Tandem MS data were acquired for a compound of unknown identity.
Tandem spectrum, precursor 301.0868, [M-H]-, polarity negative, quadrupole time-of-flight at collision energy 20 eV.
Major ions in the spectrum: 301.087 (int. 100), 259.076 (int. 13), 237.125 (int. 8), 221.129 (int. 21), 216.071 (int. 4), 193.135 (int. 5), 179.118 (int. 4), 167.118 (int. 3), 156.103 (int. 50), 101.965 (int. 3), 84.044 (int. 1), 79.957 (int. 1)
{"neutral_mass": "302.0936", "fragments": "259.076 C10H15N2O4S-, 216.071 C9H14NO3S-, 156.103 C8H14NO2-", "formula": "C12H18N2O5S", "groups": "carboxylic acid; sulfonamide; piperidine", "smiles": "O=C(O)CCC1CCCCN1S(=O)(=O)Cc1ccon1", "name": "3-{1-[(1,2-oxazol-3-yl)methanesulfonyl]piperidin-2-yl}propanoic acid"}
